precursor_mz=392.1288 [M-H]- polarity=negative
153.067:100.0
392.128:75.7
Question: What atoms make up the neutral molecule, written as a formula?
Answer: C18H23N3O5S
Question: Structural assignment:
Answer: CS(=O)(=O)c1cccc(NC(=O)CCCN2C(=O)NC3(CCCC3)C2=O)c1
Question: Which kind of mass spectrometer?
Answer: Bruker timsTOF Pro 2
Question: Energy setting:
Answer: stepped 20/40/60 eV
Question: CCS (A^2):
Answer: 200.3
